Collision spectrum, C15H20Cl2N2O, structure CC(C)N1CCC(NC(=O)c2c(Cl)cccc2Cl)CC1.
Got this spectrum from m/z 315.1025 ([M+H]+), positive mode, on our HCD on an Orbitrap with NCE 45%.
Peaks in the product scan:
DOMINANT, 30-100%: m/z 84.081 [C5H10N+], 126.128 [C8H16N+], 172.956 [C7H3Cl2O+]
INTERMEDIATE, 5-30%: m/z 55.054 [C4H7+], 56.049 [C3H6N+], 256.030 [C12H12Cl2NO+]
MINOR, 0-5%: m/z 67.054 [C5H7+], 72.081 [C4H10N+], 124.112 [C8H14N+], 189.983 [C7H6Cl2NO+], 315.104 [C15H21Cl2N2O+]
